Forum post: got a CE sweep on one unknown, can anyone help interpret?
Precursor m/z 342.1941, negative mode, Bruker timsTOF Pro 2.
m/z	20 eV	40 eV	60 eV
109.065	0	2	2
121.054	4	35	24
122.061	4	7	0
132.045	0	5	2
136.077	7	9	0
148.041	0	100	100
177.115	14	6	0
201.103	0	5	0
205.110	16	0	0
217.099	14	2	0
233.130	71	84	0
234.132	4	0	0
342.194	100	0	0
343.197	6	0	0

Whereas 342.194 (C18H24N5O2-) is the most intense fragment under gentle conditions, 148.041 (C8H6NO2-) prevails under harsh ones.
1. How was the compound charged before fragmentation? [M-H]-
2. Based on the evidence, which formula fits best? C18H25N5O2
3. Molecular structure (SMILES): CCc1nc(CN2CCCC2C(=O)Nc2cc(C)ccc2OC)n[nH]1
